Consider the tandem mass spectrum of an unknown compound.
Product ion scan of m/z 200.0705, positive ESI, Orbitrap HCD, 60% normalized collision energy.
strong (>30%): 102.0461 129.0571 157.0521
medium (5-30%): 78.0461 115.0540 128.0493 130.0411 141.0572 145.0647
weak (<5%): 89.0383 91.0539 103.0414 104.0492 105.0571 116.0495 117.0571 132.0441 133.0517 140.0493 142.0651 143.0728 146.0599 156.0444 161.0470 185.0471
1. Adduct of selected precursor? [M+H-H2O]+
2. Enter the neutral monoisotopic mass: 217.0739
3. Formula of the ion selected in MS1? C12H10NO2+
4. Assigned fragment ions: 157.0521 C10H7NO+, 129.0571 C9H7N+, 128.0493 C9H6N+
5. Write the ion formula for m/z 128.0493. C9H6N+
6. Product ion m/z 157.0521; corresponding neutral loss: C2H3O
7. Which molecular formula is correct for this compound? C12H11NO3
8. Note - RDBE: 8
9. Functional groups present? carboxylic acid; methoxy; benzene ring
10. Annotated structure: COc1cccc(-c2c[nH]cc2C(=O)O)c1
11. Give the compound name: 4-(3-methoxyphenyl)-1H-pyrrole-3-carboxylic acid
